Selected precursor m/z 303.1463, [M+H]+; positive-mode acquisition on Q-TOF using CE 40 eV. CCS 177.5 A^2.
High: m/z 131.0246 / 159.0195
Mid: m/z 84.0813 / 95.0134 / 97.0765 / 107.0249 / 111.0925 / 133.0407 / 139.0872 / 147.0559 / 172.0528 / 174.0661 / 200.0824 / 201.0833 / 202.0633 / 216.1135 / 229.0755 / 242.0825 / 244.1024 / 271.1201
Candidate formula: C15H18N4O3
Can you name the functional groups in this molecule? methoxy, tertiary amine, aniline nitrogen, nitrile, piperazine, furan
Predicted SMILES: COCCN1CCN(c2oc(-c3ccco3)nc2C#N)CC1
